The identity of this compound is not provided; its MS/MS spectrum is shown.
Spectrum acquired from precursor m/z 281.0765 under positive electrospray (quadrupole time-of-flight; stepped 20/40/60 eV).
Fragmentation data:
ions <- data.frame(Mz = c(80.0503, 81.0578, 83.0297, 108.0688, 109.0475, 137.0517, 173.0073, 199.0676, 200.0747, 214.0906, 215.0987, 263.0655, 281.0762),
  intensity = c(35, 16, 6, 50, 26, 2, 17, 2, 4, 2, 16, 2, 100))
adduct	[M+H]+
formula	C13H13FN2O2S
smiles	Cc1ccnc(NS(=O)(=O)c2ccc(F)c(C)c2)c1
